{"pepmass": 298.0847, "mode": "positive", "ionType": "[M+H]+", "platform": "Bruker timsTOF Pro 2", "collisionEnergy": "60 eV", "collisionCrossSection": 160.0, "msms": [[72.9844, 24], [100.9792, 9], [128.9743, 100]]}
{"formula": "C14H16ClNO4", "precursor_ion": "C14H17ClNO4+", "groups": "ester; amide; methoxy; furan; aryl chloride", "smiles": "COC(=O)C1(N(C(=O)c2ccc(Cl)o2)C2CC2)CCC1"}
